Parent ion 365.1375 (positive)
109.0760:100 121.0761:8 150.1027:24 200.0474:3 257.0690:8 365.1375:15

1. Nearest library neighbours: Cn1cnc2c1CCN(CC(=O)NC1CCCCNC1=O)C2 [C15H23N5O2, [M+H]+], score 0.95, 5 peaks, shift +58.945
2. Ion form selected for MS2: [M+H]+
3. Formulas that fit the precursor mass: C17H21ClN4O3 (0.0 ppm), C17H29ClO2S2 (+1.3 ppm), C16H13FN10 (-1.8 ppm), C11H24F3N4O2PS (-2.0 ppm), C13H14F2N10O (-4.9 ppm); 56 CHNOPSFCl formulas within 5 ppm
4. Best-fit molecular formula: C17H21ClN4O3
5. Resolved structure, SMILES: C1Cc2c(ncn2C)CN1CC(=O)Nc1cc(Cl)c(OC)cc1OC
6. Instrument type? Orbitrap ID-X
7. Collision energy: NCE 20
